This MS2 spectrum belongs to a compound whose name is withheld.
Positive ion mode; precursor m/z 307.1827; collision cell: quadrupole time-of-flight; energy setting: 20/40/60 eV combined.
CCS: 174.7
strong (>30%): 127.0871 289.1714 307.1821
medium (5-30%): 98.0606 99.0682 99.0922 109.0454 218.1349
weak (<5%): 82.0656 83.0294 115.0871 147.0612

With [M+H]+ as the ion type, we get M = 307.1827 - 1.0073 = 306.1754.
Accurate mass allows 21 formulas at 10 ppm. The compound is C17H23FN2O2 (+3.5 ppm, 7 rings plus double bonds).
Observed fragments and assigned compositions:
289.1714 C17H22FN2O+, loss of water (H2O)
127.0871 C6H11N2O+, loss of C11H13FO
109.0454 C7H6F+, loss of C10H18N2O2; fluorobenzyl
99.0922 C5H11N2+, loss of C12H13FO2
98.0606 C5H8NO+, loss of C12H16FNO
Output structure CN1CCC(N2CCC(O)(Cc3cccc(F)c3)CC2)C1=O, formula C17H23FN2O2.
Some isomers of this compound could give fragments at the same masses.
